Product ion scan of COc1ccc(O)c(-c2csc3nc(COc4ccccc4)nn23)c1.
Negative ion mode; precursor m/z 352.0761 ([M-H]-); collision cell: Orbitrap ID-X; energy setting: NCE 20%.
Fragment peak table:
Intense	93.0337, 352.0737
Moderate	57.9750, 259.0401, 337.0504
